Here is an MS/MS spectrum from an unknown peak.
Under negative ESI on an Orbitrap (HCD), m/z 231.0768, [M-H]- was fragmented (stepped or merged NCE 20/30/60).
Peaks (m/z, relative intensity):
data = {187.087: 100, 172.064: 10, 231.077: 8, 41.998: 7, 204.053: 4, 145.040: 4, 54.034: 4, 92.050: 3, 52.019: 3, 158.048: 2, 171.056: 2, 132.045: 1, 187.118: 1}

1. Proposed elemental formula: C12H12N2O3
2. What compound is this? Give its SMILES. Cn1c(CCC(=O)O)nc(=O)c2ccccc21
